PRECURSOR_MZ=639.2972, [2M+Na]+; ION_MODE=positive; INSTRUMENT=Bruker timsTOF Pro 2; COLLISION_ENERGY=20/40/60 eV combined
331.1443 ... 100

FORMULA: C16H21FN2O3
